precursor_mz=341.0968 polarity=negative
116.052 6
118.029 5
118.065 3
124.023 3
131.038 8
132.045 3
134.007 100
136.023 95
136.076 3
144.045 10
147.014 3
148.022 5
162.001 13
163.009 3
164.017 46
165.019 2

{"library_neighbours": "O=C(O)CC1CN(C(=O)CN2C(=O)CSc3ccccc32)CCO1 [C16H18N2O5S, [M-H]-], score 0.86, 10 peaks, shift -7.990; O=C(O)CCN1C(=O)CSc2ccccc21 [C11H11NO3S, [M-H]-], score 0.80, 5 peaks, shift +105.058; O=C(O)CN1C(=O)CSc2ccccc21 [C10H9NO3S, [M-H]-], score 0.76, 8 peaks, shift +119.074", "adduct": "[M-H]-", "formula": "C18H18N2O3S", "fragments": "164.017 C8H6NOS-; 136.023 C7H6NS-; 134.007 C7H4NS-", "groups": "amide, lactam, alcohol, thioether, benzene ring", "smiles": "O=C(CN1C(=O)CSc2ccccc21)Nc1ccc(CCO)cc1", "instrument": "Bruker timsTOF Pro 2", "collision_energy": "60 eV", "ccs": "186.4"}
